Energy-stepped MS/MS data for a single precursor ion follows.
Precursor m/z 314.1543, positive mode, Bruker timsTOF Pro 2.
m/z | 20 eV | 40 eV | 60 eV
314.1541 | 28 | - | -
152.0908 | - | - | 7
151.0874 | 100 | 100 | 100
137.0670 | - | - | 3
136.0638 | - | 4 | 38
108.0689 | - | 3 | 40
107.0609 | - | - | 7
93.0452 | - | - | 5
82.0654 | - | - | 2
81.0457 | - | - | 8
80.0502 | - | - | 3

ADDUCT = [M+H]+
FRAGMENTS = 151.0874 C8H11N2O+, 136.0638 C7H8N2O+, 108.0689 C6H8N2+
FORMULA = C14H23N3O3S
NAME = 2,2-dimethyl-4-[1-methyl-5-(propan-2-yl)-1H-pyrazole-3-carbonyl]-1lambda6-thiomorpholine-1,1-dione
SMILES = CC(C)c1cc(C(=O)N2CCS(=O)(=O)C(C)(C)C2)nn1C
